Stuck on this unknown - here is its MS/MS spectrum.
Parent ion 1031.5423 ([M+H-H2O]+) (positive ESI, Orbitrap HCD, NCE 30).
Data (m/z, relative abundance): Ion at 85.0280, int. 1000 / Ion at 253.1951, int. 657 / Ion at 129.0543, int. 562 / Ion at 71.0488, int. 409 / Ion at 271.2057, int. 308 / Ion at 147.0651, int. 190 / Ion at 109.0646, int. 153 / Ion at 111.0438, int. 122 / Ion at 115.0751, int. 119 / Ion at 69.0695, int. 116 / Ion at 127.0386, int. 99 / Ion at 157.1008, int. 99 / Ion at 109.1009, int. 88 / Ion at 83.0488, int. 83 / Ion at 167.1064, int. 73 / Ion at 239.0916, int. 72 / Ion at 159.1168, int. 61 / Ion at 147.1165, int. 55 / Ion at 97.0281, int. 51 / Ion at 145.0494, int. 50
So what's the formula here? C51H84O22
Top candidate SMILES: CC(CCC1(O)OC2CC3C4CC=C5CC(OC6OC(CO)C(OC7OC(C)C(O)C(O)C7O)C(O)C6OC6OC(C)C(O)C(O)C6O)CCC5(C)C4CCC3(C)C2C1C)COC1OC(CO)C(O)C(O)C1O
In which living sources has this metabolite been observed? Tribulus terrestris, Trigonella foenum-graecum, among others
